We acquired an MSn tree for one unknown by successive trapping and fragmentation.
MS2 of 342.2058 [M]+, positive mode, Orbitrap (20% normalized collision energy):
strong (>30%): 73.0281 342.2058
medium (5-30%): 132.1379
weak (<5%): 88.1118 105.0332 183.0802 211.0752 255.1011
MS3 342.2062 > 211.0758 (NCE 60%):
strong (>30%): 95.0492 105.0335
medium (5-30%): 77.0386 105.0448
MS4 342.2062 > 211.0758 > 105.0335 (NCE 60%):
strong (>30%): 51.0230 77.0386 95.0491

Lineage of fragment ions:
C21H28NO3+ -(C7H17NO)-> C14H11O2+ -(C7H6O)-> C7H5O+
{"formula": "C21H28NO3+", "smiles": "CC[N+](C)(CC)CCOC(=O)C(O)(c1ccccc1)c1ccccc1", "name": "Methylbenactyzium"}
